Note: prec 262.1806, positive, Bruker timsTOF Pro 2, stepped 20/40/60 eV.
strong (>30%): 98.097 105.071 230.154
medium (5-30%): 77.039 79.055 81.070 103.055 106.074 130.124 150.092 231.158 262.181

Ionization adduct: [M+H]+. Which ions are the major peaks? 230.154 C15H20NO+; 105.071 C8H9+; 98.097 C6H12N+. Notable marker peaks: 77.039 = phenyl. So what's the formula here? C16H23NO2. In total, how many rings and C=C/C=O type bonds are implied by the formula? 6. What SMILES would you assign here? COC1CCCCC1NC(=O)C(C)c1ccccc1.
